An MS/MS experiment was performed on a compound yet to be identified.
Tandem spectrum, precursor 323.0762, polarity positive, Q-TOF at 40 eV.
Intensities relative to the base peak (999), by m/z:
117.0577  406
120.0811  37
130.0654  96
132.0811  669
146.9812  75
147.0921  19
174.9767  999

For [M+H]+ the neutral molecule weighs 323.0762 - 1.0073 = 322.0689.
My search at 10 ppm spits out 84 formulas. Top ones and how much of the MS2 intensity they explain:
C10H11N8O3P -0.8 ppm, 100%
C11H11ClN8O2 -1.3 ppm, 100%
C16H13ClF2N2O +1.5 ppm, 100%
Same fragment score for C16H13ClF2N2O and C10H11N8O3P; reported formula C16H13ClF2N2O (error +1.5 ppm, RDBE 10).
How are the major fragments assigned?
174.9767 C7H2ClF2O+, loss of C9H12N2
146.9812 C6H2ClF2+, loss of C10H12N2O
132.0811 C9H10N+, loss of C7H4ClF2NO
130.0654 C9H8N+, loss of C7H6ClF2NO
120.0811 C8H10N+, loss of C8H4ClF2NO
117.0577 C8H7N+, loss of C8H7ClF2NO
Fragment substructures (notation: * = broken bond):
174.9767 *C(=O)c1cc(F)c(F)cc1Cl
146.9812 *c1cc(F)c(F)cc1Cl
132.0811 *CCCC(*)c1ccccn1
130.0654 *CCCC(*)c1ccccn1
These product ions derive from c1(C(=O)N2CCCC2c2ccccn2)cc(F)c(F)cc1Cl, molecular formula C16H13ClF2N2O.
